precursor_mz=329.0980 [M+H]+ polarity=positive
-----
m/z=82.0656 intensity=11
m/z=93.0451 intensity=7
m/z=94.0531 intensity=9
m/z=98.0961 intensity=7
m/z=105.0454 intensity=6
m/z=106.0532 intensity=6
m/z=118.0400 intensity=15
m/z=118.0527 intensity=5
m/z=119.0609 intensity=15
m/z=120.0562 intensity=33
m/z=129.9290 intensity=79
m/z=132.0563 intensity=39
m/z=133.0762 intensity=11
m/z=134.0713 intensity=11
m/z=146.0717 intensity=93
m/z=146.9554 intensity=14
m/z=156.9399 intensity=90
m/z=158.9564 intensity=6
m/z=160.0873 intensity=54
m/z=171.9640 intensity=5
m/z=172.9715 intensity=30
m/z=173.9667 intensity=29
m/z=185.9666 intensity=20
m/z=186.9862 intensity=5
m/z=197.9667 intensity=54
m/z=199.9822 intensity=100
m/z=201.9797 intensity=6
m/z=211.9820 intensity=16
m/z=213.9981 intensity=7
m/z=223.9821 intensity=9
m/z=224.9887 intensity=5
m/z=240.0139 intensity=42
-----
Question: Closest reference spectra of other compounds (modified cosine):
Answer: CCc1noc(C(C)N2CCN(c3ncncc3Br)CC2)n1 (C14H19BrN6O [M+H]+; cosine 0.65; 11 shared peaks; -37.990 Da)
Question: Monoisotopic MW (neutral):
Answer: 328.0899
Question: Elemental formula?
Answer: C13H21BrN4O
Question: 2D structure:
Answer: c1ncnc(N2CCN(CC(C)(C)O)C(C)C2)c1Br
Question: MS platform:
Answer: Bruker timsTOF Pro 2
Question: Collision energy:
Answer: 60 eV
Question: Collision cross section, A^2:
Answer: 167.5
